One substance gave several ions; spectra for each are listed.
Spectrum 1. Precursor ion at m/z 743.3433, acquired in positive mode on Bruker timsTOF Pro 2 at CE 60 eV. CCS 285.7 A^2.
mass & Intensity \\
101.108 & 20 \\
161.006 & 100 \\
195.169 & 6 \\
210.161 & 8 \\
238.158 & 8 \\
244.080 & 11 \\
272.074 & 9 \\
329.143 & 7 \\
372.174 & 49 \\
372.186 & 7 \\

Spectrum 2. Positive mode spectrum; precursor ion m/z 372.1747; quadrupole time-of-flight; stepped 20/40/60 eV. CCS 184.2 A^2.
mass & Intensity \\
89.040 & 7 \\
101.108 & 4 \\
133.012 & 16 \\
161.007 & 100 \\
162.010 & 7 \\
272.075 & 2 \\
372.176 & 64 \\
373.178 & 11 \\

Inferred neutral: 371.1680 from 743.3433 as [2M+H]+; 371.1674 from 372.1747 as [M+H]+
From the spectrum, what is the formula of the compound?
C20H25N3O2S
Annotate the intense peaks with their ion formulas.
from the [M+H]+ precursor, 161.007 C9H5OS+; 133.012 C8H5S+; 101.108 C5H13N2+
What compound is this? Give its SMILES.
CN1CCN(C(=O)C2CCN(C(=O)c3csc4ccccc34)CC2)CC1
